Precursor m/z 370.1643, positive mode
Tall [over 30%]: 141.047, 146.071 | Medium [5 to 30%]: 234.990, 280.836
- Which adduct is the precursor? [M+Na]+
- Determine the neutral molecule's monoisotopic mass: 347.1758
- Provide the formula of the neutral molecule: C17H22FN5O2
- Which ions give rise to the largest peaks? 146.071 C8H8N3+; 141.047 C6H6FN2O+
- Please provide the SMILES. CC(C)c1nnc(C23CCC2CCN3C(=O)c2cnn(CCF)c2)o1
- Instrument: Bruker timsTOF Pro 2
- Collision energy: 60 eV
- Collision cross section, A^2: 194.9
